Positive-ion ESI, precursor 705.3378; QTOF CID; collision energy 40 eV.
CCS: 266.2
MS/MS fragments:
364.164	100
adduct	[2M+Na]+
formula	C19H23N3O3
rdbe	10
